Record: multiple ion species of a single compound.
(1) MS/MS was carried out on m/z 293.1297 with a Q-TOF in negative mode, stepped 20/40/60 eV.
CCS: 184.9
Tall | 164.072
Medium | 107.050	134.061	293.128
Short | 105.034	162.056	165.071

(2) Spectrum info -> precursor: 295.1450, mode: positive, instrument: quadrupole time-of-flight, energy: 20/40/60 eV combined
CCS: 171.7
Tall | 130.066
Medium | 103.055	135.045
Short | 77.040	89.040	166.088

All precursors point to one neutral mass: 294.1370 from 293.1297 as [M-H]-; 294.1377 from 295.1450 as [M+H]+.
Q: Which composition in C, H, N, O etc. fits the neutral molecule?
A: C18H18N2O2
Q: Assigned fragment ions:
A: from the [M-H]- precursor, 164.072 C9H10NO2-; 134.061 C8H8NO-; 107.050 C7H7O-
Q: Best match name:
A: 3-(hydroxymethyl)-N-[(1H-indol-4-yl)methyl]-N-methylbenzamide
Q: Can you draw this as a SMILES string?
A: CN(Cc1cccc2[nH]ccc12)C(=O)c1cccc(CO)c1
